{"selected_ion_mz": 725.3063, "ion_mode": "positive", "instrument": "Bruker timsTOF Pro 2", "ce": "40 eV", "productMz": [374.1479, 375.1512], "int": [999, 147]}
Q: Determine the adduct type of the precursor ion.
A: [2M+Na]+
Q: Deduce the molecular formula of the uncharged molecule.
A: C20H21N3O3
